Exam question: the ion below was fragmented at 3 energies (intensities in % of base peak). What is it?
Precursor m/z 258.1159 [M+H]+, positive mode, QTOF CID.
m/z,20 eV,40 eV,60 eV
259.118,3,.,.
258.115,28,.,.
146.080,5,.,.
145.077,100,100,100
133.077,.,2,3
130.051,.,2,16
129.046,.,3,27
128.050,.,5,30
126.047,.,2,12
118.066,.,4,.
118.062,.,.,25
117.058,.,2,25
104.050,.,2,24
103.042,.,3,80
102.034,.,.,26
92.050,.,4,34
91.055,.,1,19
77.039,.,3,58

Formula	C13H12FN5
Smiles	Cn1c(CNc2ncc(F)cn2)nc2ccccc21
